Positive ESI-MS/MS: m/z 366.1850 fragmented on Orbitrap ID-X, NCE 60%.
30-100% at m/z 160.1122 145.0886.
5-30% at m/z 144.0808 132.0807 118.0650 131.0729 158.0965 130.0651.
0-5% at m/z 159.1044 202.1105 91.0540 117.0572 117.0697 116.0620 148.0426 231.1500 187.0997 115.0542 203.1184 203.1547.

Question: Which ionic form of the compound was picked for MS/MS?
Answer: [M+H]+
Question: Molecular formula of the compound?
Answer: C18H27N3O3S
Question: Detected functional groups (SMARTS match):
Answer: amide, tertiary amine, aniline nitrogen, benzene ring
Question: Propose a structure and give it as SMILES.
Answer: CN(C)c1ccc(C2(C(=O)NCCN3CCS(=O)(=O)CC3)CC2)cc1
